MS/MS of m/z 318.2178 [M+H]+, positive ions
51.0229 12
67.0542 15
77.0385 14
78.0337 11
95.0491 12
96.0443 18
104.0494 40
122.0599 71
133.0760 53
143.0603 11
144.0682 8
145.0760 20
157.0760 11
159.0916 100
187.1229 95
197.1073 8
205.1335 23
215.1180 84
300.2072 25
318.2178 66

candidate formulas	C18H27N3O2 (+0.6 ppm), C13H28ClN7 (+3.3 ppm), C16H32NO3P (-4.6 ppm); 7 CHNOPSFCl formulas within 5 ppm
formula	C18H27N3O2
smiles	CC(O)c1cccc(N2CCC(C(=O)N3CCCCC3)CC2)n1
instrument	Orbitrap ID-X, MSn scans merged into one pseudo-MS2
collision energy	merged NCE 20/40/45/60
